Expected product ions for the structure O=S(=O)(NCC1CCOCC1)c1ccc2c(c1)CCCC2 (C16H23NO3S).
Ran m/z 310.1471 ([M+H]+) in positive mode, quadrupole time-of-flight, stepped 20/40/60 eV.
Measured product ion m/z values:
131.0864: 1000
91.0553: 934
195.0483: 791
99.0813: 480
116.0631: 325
224.0756: 215
310.1476: 210
129.0706: 182
